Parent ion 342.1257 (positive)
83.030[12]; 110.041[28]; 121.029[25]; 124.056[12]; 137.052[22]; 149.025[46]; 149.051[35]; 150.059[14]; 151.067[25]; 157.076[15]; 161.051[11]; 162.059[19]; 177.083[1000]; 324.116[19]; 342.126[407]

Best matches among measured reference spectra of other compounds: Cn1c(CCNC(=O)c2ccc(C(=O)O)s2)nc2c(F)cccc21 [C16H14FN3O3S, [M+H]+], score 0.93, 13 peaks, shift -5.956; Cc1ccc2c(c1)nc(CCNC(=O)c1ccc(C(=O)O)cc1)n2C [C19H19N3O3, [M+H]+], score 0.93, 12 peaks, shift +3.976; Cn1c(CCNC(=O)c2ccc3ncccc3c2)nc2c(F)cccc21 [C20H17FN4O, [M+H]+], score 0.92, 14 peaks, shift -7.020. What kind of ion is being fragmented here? [M+H]+. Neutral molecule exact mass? 341.1176. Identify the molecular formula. C18H16FN3O3. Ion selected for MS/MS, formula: C18H17FN3O3+. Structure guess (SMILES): Cn1c(CCNC(=O)c2cccc(C(=O)O)c2)nc2c(F)cccc21. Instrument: Bruker timsTOF Pro 2. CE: 20/40/60 eV combined. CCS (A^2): 181.3.
